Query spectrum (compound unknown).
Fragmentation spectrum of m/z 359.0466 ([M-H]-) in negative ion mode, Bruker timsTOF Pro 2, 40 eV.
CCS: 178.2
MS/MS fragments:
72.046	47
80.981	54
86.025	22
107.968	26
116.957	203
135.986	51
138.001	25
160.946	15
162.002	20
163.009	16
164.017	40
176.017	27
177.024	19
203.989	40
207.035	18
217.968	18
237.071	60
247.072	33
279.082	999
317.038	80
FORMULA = C14H17ClN2O5S
SMILES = CC(=O)N(CC(=O)O)CC1CN(C(=O)c2ccc(Cl)s2)CCO1
NAME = 2-(N-{[4-(5-chlorothiophene-2-carbonyl)morpholin-2-yl]methyl}acetamido)acetic acid
